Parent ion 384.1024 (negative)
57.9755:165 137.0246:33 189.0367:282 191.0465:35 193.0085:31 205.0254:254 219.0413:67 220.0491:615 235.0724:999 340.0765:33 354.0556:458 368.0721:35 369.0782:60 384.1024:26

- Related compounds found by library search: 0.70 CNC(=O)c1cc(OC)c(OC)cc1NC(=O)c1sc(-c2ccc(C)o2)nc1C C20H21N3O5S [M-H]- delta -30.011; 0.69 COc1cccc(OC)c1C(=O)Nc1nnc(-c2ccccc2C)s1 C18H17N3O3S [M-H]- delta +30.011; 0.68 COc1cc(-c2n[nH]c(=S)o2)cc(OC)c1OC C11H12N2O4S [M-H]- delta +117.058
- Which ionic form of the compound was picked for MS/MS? [M-H]-
- Mass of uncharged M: 385.1096
- Top-ranked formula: C19H19N3O4S
- Losses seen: CH3 (a methyl radical) to 369.0782
- Proposed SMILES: c1ccc(Cc2nnc(NC(=O)c3cc(OC)c(OC)c(OC)c3)s2)cc1
- Instrument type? Orbitrap ID-X
- Energy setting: 45% (normalized)
